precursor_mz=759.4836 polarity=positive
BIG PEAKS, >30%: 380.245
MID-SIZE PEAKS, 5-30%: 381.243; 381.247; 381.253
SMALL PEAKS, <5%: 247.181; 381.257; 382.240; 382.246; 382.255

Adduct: [2M+H]+
Neutral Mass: 379.2372
Formula: C22H29N5O
Smiles: Cc1nc2c3ccccc3nn2c(C)c1CCC(=O)N1CCN(C(C)C)CC1
Instrument: Bruker timsTOF Pro 2
Collision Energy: 40 eV
Ccs: 269.5
